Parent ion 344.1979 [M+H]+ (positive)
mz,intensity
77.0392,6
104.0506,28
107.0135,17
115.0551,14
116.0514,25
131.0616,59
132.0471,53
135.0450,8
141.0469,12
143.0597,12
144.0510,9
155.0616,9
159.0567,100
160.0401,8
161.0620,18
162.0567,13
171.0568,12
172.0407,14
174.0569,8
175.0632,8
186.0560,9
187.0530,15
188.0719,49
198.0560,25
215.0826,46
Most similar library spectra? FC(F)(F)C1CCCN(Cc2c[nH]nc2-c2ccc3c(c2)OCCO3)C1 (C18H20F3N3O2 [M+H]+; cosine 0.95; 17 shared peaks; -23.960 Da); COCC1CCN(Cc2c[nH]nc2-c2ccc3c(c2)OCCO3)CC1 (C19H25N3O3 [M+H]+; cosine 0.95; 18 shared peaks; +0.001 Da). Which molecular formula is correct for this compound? C19H25N3O3. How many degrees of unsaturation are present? 9. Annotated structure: OC1(CNCc2c[nH]nc2-c2ccc3c(c2)OCCO3)CCCCC1. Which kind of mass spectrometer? Bruker timsTOF Pro 2. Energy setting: 60 eV. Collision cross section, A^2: 181.7.
